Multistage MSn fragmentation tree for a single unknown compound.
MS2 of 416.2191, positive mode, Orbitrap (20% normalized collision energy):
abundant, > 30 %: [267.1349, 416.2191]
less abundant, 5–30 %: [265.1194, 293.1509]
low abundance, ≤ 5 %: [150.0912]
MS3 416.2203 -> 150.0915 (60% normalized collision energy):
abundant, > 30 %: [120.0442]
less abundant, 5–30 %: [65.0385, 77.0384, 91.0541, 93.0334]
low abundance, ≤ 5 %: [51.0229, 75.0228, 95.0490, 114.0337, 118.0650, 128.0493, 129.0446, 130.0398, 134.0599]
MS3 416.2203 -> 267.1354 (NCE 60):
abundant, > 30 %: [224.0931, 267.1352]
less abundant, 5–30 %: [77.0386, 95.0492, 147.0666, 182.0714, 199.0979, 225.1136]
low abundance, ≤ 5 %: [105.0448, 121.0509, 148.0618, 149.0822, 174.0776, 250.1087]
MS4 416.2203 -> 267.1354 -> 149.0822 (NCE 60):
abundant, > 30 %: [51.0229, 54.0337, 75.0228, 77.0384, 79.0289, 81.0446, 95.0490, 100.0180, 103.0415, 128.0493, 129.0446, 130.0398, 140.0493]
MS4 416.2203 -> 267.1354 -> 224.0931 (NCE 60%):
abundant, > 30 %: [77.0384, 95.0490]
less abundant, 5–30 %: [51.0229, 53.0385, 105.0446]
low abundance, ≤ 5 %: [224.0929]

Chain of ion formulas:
C23H26N7O+ -(C14H14N6)-> C9H12NO+
C23H26N7O+ -(C9H11NO)-> C14H15N6+ -(C2H5N)-> C12H10N5+
1. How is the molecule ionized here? [M+H]+
2. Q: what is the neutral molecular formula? C23H25N7O
3. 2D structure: COc1ccccc1N1CCN(c2nc(Nc3ccccc3)c3cnn(C)c3n2)CC1
